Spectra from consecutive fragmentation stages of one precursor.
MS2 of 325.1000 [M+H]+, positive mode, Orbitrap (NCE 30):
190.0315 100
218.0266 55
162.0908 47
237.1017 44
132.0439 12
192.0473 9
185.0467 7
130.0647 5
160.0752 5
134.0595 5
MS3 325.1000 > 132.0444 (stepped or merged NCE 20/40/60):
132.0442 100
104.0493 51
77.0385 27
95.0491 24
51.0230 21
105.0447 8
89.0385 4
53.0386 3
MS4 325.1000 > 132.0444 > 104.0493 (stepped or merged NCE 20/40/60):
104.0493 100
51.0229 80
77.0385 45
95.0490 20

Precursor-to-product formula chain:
C18H17N2O2S+ -(C10H11NOS)-> C8H6NO+ -(CO)-> C7H6N+
Deduce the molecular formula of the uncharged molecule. C18H16N2O2S. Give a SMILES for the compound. Cc1ccc(N2C(=O)CCSC23C(=O)Nc2ccccc23)cc1.
